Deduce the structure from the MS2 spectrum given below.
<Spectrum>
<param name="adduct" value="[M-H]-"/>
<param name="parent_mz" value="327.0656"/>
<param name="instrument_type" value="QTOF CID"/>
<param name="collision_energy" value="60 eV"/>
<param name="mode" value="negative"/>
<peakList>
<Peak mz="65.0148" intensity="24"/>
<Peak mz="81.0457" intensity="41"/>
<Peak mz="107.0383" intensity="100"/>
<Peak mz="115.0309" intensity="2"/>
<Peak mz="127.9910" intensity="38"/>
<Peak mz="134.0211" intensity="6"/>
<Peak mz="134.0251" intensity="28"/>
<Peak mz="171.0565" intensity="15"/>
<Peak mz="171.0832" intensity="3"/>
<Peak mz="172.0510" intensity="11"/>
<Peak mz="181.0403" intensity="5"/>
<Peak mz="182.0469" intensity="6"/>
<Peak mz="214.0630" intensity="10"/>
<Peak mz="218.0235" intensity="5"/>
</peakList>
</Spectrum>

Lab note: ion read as [M-H]-, so M = 327.0656 + 1.0073 = 328.0729 Da.
Taking C16H13ClN4O2 from the 92 candidates at 10 ppm (+0.5 ppm error, RDBE 12).
Interpretation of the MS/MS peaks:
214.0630 C11H8N3O2-, loss of C5H4ClN
181.0403 C11H5N2O-, loss of C5H7ClN2O
172.0510 C9H6N3O-, loss of C7H6ClNO
171.0565 C10H7N2O-, loss of C6H5ClN2O
134.0251 C7H4NO2-, loss of C9H8ClN3
127.9910 C5H3ClNO-, loss of C11H9N3O
81.0457 C4H5N2-, loss of C12H7ClN2O2
65.0148 C3HN2-, loss of C13H11ClN2O2
Parts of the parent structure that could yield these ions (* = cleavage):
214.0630 *Oc1ccc(NC(=O)c2cnn(C)c2)cc1
181.0403 *Nc1ccc(Oc2ccc(*)cn2)cc1
134.0251 *Oc1ccc(NC(*)=O)cc1
127.9910 *Oc1ccc(Cl)cn1
Our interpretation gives N-{4-[(5-chloropyridin-2-yl)oxy]phenyl}-1-methyl-1H-pyrazole-4-carboxamide (C16H13ClN4O2): Cn1cc(C(=O)Nc2ccc(Oc3ccc(Cl)cn3)cc2)cn1
